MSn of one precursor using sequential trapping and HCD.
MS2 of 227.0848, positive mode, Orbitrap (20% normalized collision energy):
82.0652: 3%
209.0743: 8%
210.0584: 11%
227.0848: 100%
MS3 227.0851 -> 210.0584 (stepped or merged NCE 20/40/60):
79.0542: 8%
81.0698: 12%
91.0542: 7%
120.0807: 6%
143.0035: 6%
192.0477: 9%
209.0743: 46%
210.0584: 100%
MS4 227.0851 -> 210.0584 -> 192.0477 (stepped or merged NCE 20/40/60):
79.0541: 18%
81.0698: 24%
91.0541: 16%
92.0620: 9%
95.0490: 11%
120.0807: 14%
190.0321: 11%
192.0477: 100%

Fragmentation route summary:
C10H15N2O2S+ -(H3N)-> C10H12NO2S+ -(H2O)-> C10H10NOS+
adduct	[M+H]+
formula	C10H14N2O2S
smiles	O=C(O)c1csc(CC2CCNCC2)n1
